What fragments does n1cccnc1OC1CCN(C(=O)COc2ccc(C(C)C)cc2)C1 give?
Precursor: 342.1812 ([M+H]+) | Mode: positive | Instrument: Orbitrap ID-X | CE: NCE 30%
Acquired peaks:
strong (>30%): 70.065 [C4H8N+] 149.096 [C10H13O+] 218.154 [C14H20NO+] 246.149 [C15H20NO2+]
medium (5-30%): 82.065 [C5H8N+] 97.040 [C4H5N2O+] 107.049 [C7H7O+] 111.068 [C6H9NO+] 204.102 [C12H14NO2+]
weak (<5%): 121.101 [C9H13+] 135.044 [C8H7O2+]
